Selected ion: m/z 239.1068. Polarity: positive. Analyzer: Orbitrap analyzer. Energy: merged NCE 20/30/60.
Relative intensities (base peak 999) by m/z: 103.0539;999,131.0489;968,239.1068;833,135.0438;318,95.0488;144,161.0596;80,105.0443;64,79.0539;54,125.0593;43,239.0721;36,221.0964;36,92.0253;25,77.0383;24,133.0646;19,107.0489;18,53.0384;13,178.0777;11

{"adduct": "[M+H]+", "formula": "C16H14O2", "groups": "ketone, methoxy, benzene ring", "smiles": "COc1ccc(C(=O)C=Cc2ccccc2)cc1", "name": "4'-Methoxychalcone"}
